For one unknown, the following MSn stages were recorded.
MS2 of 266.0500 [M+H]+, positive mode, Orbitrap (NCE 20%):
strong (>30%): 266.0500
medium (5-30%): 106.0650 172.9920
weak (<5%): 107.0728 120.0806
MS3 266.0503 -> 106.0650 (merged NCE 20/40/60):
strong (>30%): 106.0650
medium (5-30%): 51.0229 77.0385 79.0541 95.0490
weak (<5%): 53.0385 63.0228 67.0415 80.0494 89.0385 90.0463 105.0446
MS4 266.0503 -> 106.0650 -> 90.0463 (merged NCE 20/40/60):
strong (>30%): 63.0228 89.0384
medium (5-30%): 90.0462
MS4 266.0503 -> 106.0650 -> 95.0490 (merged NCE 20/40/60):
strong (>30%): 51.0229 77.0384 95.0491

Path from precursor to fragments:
C14H14Cl2N+ -(C7H6Cl2)-> C7H8N+ -(H2N)-> C7H6+
1. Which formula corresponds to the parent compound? C14H13Cl2N
2. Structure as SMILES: Nc1ccc(CCc2ccc(Cl)c(Cl)c2)cc1
3. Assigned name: 4-(3,4-Dichlorophenethyl)aniline
